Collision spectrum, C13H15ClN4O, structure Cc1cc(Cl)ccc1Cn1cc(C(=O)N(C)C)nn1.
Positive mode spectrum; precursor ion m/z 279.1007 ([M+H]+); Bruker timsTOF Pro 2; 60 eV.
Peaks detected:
**large (above 30% of base peak)** 77.040 103.055 104.063 139.032
**medium (5-30%)** 102.047
**small (below 5%)** 99.001 111.001 113.017 115.054
